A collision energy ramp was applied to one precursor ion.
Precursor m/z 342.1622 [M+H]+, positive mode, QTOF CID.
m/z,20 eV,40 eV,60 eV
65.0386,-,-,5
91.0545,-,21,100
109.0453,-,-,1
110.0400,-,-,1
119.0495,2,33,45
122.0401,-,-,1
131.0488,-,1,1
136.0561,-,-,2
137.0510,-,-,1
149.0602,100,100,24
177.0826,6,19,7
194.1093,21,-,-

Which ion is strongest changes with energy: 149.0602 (C9H9O2+) at the low end, 91.0545 (C7H7+) at the high end.
FRAGMENTS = 194.1093 C10H13FN3+, 177.0826 C10H10FN2+, 149.0602 C9H9O2+, 119.0495 C8H7O+, 91.0545 C7H7+
FORMULA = C19H20FN3O2
SMILES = CCn1c(CNC(C)c2ccc3c(c2)OCO3)nc2cc(F)ccc21
